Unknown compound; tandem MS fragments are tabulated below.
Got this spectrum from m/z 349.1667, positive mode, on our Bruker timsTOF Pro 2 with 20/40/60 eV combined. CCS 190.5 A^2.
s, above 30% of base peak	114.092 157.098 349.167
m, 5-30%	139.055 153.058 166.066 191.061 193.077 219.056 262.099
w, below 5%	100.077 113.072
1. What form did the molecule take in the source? [M+H]+
2. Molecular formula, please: C20H20N4O2
3. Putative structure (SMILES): N#Cc1nc(-c2cccc3ccccc23)oc1NCCN1CCOCC1
